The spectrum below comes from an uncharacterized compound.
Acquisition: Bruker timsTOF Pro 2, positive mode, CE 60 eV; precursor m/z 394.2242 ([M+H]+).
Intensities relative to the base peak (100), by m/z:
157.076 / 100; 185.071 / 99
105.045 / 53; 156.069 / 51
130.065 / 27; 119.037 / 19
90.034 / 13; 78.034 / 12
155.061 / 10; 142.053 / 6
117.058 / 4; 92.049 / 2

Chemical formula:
C22H27N5O2
In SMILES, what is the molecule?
CC(C)c1nc(C2CCCCCN2C(=O)c2nc(C3CC3)n3ccccc23)no1
